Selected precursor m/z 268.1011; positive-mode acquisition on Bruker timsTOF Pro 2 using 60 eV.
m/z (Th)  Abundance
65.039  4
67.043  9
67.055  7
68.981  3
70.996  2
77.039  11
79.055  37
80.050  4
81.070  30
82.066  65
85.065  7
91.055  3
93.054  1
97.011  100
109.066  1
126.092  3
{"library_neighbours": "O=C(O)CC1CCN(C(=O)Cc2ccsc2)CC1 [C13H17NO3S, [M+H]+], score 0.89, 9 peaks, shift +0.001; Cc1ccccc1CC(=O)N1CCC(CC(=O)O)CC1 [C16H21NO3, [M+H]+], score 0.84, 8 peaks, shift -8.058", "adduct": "[M+H]+", "neutral_mass": "267.0929", "formula": "C13H17NO3S", "fragments": "97.011 C5H5S+, 82.066 C5H8N+, 81.070 C6H9+, 79.055 C6H7+, 77.039 C6H5+", "groups": "carboxylic acid; amide; pyrrolidine; thiophene", "smiles": "c1cscc1CC(=O)N1CCC(CCC(=O)O)C1"}
